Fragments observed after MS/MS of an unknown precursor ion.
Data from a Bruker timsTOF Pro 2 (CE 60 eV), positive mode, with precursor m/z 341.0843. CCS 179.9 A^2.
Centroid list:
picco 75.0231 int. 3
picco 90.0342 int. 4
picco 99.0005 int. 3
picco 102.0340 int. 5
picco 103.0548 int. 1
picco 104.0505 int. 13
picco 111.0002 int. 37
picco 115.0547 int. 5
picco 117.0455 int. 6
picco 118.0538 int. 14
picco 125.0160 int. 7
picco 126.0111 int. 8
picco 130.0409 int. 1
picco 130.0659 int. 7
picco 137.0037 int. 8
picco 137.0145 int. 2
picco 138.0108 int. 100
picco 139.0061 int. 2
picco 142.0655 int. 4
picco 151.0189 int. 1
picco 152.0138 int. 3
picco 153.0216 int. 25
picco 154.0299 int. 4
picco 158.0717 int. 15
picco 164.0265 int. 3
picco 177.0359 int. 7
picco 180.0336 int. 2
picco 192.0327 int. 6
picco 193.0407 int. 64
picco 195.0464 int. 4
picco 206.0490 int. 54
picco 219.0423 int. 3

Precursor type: [M+H]+
Exact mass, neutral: 340.0761
What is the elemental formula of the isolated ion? C14H18ClN4O2S+
List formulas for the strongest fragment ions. 219.0423 C10H8ClN4+; 206.0490 C10H9ClN3+; 192.0327 C9H7ClN3+; 158.0717 C9H8N3+; 125.0160 C7H6Cl+; 111.0002 C6H4Cl+; 75.0231 C6H3+
What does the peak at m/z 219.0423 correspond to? C10H8ClN4+
Precursor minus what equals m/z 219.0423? C4H10O2S
Substructure-indicative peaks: 125.0160 = chlorobenzyl
Formula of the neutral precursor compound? C14H17ClN4O2S
DBE: 8
Groups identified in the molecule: sulfonamide; benzene ring; aryl chloride
Write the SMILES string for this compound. C=CCCS(=O)(=O)NCCc1nc(-c2ccc(Cl)cc2)n[nH]1
